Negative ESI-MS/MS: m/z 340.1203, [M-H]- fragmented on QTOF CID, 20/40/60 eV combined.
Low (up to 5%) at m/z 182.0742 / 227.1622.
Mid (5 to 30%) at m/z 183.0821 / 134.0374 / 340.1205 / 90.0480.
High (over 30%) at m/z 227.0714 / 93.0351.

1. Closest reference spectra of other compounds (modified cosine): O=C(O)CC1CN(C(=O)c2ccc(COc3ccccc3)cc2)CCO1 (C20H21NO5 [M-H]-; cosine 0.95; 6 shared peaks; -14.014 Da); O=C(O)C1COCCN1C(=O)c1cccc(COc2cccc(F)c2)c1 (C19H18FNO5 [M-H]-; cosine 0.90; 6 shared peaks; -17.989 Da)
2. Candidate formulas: C19H19NO5 (+3.7 ppm), C10H21F5N3O2P (-4.6 ppm), C9H17F2N7O5 (+4.8 ppm), C12H19F4N5S (-6.3 ppm), C16H21ClFN3O2 (-9.0 ppm); 55 CHNOPSFCl formulas within 10 ppm
3. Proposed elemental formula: C19H19NO5
4. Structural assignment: c1cccc(OCc2ccc(C(=O)N3CCOCC3C(=O)O)cc2)c1
5. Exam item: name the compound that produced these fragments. 4-[4-(phenoxymethyl)benzoyl]morpholine-3-carboxylic acid
